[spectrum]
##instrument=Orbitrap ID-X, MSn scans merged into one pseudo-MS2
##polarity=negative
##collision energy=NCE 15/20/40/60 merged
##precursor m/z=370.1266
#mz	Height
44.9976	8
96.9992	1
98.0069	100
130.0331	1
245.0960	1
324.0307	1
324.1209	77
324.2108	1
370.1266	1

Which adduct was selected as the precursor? [M+HCOO]-. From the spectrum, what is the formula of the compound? C15H23N3OS2. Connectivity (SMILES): O=C(NCC1CCN(C2CCSC2)CC1)Nc1cccs1.
